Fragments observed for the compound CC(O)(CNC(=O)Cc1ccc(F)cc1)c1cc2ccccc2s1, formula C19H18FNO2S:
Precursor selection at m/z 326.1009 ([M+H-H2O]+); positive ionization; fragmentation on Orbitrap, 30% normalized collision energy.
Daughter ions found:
major: 190.0684 [C11H12NS+] | moderate: 109.0445 [C7H6F+],149.0417 [C9H9S+] | minor: 81.0332,173.0419 [C11H9S+]
